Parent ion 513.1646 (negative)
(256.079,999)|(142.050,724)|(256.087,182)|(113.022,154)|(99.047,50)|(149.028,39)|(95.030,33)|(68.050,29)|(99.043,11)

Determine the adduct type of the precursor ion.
[2M-H]-
Suggest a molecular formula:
C12H13F2NO3
Predicted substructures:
carboxylic acid; amide; benzene ring; aryl fluoride
Elucidated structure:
CC(C)C(NC(=O)c1c(F)cccc1F)C(=O)O
MS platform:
Bruker timsTOF Pro 2
CE:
20/40/60 eV combined
CCS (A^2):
210.6
